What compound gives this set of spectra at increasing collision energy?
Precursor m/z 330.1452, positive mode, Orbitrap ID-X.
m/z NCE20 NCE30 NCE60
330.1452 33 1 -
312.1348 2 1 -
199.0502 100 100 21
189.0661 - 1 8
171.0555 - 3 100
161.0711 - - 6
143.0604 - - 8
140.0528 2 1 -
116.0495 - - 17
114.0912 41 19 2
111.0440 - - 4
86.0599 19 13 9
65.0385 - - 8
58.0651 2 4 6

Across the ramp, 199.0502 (C11H7N2O2+) is the base peak at the low end and 171.0555 (C10H7N2O+) at the high end.
1. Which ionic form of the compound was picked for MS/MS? [M+H]+
2. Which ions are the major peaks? 199.0502 C11H7N2O2+, 171.0555 C10H7N2O+, 116.0495 C8H6N+, 114.0912 C6H12NO+, 86.0599 C4H8NO+
3. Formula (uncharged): C17H19N3O4
4. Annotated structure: O=C(c1cccc(Oc2cnccn2)c1)N1CCOCC1CCO
